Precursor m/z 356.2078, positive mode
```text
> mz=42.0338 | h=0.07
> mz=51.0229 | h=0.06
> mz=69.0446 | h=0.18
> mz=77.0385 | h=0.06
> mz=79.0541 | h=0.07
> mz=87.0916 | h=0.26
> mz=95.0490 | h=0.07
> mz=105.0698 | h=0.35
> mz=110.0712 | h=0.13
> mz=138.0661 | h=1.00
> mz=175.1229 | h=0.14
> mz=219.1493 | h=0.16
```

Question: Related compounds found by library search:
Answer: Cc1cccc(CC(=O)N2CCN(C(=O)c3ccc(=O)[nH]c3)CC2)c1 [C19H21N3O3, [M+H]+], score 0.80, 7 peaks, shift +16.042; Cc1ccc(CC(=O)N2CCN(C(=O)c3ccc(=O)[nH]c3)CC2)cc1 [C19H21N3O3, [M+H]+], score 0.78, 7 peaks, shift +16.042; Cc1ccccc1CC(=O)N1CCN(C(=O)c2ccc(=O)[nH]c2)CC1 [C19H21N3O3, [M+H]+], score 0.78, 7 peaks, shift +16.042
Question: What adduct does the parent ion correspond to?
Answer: [M+H]+
Question: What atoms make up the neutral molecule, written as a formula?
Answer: C19H25N5O2
Question: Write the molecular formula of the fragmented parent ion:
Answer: C19H26N5O2+
Question: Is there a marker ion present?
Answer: 77.0385 = phenyl
Question: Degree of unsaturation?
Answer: 10
Question: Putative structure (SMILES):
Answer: Cc1ccc(CC(=O)N2CCN(C(=O)Nc3cc(C)nn3C)CC2)cc1
Question: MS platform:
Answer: Orbitrap ID-X, MSn scans merged into one pseudo-MS2
Question: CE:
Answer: stepped or merged NCE 20/30/40/60
